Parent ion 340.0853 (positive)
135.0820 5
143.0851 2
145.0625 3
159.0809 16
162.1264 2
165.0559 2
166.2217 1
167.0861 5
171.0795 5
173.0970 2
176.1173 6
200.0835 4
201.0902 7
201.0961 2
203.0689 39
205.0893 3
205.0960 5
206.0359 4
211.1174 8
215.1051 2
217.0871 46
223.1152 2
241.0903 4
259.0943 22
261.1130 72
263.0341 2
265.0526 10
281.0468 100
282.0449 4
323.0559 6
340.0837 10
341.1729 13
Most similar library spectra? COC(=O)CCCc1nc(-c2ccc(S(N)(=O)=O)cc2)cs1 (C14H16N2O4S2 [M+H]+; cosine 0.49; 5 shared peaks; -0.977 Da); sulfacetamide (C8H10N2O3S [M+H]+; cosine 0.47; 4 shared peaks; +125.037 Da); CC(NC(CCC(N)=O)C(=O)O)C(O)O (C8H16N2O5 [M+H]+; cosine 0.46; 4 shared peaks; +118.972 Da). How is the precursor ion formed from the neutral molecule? [M+H]+. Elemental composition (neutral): C15H17NO6S. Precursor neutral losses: H3N (ammonia) to 323.0559. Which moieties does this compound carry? carboxylic acid; sulfonamide; benzene ring; furan. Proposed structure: Cc1cc(S(=O)(=O)NCc2cccc(OCC(=O)O)c2)c(C)o1. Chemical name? 2-{3-[(2,5-dimethylfuran-3-sulfonamido)methyl]phenoxy}acetic acid. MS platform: Bruker timsTOF Pro 2. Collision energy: 20 eV. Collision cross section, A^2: 240.9.
